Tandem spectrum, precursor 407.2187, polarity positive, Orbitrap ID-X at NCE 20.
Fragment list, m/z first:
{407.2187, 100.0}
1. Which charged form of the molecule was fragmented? [M+H]+
2. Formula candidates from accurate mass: C22H26N6O2 (-0.7 ppm), C15H31F4N4O2P (-1.6 ppm), C19H32F2N2O3S (+3.1 ppm), C19H27FN6O3 (-3.6 ppm), C15H31FN8S2 (+4.2 ppm); 49 CHNOPSFCl formulas within 5 ppm
3. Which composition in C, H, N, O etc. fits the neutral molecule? C22H26N6O2
